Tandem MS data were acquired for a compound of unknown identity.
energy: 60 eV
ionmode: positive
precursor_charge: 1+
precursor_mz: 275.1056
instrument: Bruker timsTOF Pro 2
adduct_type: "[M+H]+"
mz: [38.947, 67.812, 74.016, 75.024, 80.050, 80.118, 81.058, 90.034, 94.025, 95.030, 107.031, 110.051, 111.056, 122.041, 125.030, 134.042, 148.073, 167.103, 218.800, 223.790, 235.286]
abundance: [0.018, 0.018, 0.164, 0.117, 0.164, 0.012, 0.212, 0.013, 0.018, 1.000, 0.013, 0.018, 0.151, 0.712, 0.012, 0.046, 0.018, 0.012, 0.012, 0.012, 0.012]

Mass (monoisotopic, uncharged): 274.0978
Composition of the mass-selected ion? C12H12FN6O+
Fragmentation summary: 111.056 C5H7N2O+; 95.030 C6H4F+
Assignment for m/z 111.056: C5H7N2O+
Determine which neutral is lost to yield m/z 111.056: C7H5FN4
Anyone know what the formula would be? C12H11FN6O
Q: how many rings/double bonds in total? 10
List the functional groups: benzene ring, aryl fluoride
What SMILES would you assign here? CCc1nc(Cn2nnc(-c3cccc(F)c3)n2)no1
What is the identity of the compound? 2-[(5-ethyl-1,2,4-oxadiazol-3-yl)methyl]-5-(3-fluorophenyl)-2H-1,2,3,4-tetrazole
